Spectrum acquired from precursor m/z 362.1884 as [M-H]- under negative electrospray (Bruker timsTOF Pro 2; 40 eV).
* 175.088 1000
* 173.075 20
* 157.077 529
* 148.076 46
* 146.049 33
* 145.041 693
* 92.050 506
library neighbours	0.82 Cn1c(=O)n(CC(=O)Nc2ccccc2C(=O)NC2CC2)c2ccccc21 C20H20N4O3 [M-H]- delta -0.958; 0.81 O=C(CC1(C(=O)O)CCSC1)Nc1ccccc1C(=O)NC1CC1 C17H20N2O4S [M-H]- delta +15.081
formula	C22H25N3O2
fragments	175.088 C10H11N2O-; 157.077 C10H9N2-; 145.041 C8H5N2O-
rdbe	12
smiles	C(Nc1cccc2c1CCCC2)C(=O)Nc1ccccc1C(=O)NC1CC1
name	N-cyclopropyl-2-{2-[(5,6,7,8-tetrahydronaphthalen-1-yl)amino]acetamido}benzamide
